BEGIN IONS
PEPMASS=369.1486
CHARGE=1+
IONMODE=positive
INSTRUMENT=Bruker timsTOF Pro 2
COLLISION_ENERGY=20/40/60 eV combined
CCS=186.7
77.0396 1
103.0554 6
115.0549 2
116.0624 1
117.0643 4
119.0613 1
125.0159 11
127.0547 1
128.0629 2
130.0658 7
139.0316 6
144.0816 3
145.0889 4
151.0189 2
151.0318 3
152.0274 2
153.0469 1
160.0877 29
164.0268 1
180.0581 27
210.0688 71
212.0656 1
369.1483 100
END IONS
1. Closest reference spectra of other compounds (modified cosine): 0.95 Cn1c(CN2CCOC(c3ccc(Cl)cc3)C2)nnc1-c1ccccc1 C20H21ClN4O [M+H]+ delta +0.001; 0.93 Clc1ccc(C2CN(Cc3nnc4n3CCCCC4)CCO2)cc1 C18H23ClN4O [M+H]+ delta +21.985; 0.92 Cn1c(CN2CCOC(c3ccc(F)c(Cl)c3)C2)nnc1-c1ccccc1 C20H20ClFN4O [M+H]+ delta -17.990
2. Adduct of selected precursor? [M+H]+
3. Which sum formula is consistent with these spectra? C20H21ClN4O
4. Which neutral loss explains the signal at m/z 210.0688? C9H9N3
5. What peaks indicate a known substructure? 125.0159 = chlorobenzyl
6. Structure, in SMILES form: c1ccc(Cl)cc1C1CN(Cc2nnc(-c3ccccc3)n2C)CCO1
7. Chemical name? 2-(3-chlorophenyl)-4-[(4-methyl-5-phenyl-4H-1,2,4-triazol-3-yl)methyl]morpholine
